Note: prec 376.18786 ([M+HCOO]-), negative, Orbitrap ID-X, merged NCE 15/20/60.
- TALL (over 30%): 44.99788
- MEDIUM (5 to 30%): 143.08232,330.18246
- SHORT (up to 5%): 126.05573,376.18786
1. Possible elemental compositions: C18H25N3O3 (+0.2 ppm), C11H25N9OS (-1.9 ppm), C13H28F3N3OS (-2.6 ppm), C13H26ClN7O (+2.8 ppm), C11H22FN9O2 (+4.9 ppm); 14 CHNOPSFCl formulas within 5 ppm
2. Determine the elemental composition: C18H25N3O3
3. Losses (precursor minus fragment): CH2O2 (formic acid from the adduct) to 330.18246
4. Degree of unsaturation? 8
5. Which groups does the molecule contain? amide, urea, benzene ring
6. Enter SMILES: Cc1ccc2c(c1)C(NC(=O)NCC1CCC(C(N)=O)O1)C(C)C2
